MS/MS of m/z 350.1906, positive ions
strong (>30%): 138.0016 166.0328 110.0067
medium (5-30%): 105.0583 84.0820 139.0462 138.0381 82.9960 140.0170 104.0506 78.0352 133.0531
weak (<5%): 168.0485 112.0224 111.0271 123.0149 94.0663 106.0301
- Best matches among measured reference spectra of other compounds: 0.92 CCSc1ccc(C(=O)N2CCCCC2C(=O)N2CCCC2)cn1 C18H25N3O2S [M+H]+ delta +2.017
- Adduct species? [M+H]+
- Possible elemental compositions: C18H27N3O2S (+2.7 ppm), C15H28F5NS (-8.4 ppm), C23H27NS (-8.9 ppm); 38 CHNOPSFCl formulas within 10 ppm
- Top-ranked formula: C18H27N3O2S
- Which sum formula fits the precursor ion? C18H28N3O2S+
- Structural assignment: CCSc1ccc(C(=O)N2CCCCC2C(=O)NC(C)(C)C)cn1
- Instrument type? Bruker timsTOF Pro 2
- CE: 60 eV
- CCS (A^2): 193.9
